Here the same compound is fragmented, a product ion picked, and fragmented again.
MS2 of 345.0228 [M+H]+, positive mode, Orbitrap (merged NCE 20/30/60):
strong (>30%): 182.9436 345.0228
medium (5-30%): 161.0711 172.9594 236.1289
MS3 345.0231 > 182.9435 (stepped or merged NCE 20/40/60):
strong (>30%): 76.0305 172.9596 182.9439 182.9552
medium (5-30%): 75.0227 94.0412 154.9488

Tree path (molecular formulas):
C16H14BrN2O2+ -(C9H10N2O)-> C7H4BrO+
formula	C16H13BrN2O2
smiles	c1cc(Br)cc(C(=O)Nc2ccc3c(c2)CC(=O)N3C)c1
